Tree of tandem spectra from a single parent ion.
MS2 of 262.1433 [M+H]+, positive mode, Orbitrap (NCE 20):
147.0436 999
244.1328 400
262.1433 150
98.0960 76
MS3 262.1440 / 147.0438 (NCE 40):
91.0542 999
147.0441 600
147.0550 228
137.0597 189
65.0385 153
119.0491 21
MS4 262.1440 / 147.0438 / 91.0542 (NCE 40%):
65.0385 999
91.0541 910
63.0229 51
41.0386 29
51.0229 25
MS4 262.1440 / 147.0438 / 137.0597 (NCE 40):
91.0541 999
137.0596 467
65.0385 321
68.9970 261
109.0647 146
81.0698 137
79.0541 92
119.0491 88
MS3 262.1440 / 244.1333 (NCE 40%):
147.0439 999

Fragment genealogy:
C15H20NO3+, minus C6H13NO gives C9H7O2+, minus C2O2 gives C7H7+
C15H20NO3+, minus H2O gives C15H18NO2+
Assigned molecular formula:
C15H19NO3
Identify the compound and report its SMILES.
CC1(O)CCCN(C(=O)c2ccc3c(c2)CCO3)C1
